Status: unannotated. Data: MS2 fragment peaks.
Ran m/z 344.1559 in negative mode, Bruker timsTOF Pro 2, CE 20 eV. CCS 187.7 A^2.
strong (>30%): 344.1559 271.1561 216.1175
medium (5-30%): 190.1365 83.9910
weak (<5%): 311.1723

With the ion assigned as [M-H]-, the free molecule has mass 344.1559 + 1.0073 = 345.1632.
Exam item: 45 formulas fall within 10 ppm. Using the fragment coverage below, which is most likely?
C14H24FN5O2S -0.9 ppm, 100%
C17H23N5OS +2.4 ppm, 100%
C12H23F4N5S +6.2 ppm, 100%
C16H27NO5S +6.3 ppm, 100%
Coverage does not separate C17H23N5OS from C12H23F4N5S; the formula is C17H23N5OS (+2.4 ppm, RDBE 9).
Main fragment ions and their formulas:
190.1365 C11H16N3-, loss of C6H6N2OS
83.9910 C3H2NS-, loss of C14H20N4O
Hence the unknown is CC(NC(=O)NCc1cccnc1N1CCCCC1)c1nccs1, corresponding to C17H23N5OS.
